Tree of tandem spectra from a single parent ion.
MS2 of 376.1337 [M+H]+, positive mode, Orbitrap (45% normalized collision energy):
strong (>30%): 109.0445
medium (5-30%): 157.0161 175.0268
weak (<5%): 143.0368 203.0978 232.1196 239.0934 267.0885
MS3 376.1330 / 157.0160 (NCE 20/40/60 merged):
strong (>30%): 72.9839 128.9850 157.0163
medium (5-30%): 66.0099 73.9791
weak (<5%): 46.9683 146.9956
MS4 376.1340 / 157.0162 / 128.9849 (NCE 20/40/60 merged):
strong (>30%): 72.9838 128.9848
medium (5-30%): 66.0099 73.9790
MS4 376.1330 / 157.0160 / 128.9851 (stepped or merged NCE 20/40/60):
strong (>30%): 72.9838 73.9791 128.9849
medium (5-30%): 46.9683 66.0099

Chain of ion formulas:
C18H20ClFN5O+, minus C12H14FN3 gives C6H6ClN2O+, minus C2H4 gives C4H2ClN2O+
C18H20ClFN5O+, minus C12H14FN3 gives C6H6ClN2O+, minus C2H4 gives C4H2ClN2O+
Question: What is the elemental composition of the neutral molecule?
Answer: C18H19ClFN5O
Question: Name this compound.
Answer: 4-chloro-1-ethyl-N-[1-(3-fluorobenzyl)-3,5-dimethyl-1H-pyrazol-4-yl]-1H-pyrazole-3-carboxamide
Question: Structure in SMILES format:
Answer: n1c(C(=O)Nc2c(C)nn(Cc3cccc(F)c3)c2C)c(Cl)cn1CC
